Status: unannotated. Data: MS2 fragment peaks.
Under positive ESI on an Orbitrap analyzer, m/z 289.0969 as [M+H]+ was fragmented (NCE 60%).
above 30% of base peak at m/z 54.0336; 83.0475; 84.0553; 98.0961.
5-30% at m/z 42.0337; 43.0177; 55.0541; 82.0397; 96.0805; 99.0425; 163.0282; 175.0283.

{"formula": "C10H16N4O4S", "groups": "carboxylic acid; sulfonamide; pyrrolidine", "smiles": "Cn1nncc1S(=O)(=O)N1CCC(C)(C)C1C(=O)O"}
